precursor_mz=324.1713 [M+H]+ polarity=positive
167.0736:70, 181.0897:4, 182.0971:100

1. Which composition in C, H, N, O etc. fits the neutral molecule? C19H21N3O2
2. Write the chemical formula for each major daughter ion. 182.0971 C13H12N+; 181.0897 C13H11N+; 167.0736 C12H9N+
3. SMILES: Cc1ccc(C(NC(=O)C2CCCC(=O)N2)c2ccccn2)cc1
4. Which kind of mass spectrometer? Bruker timsTOF Pro 2
5. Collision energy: 40 eV
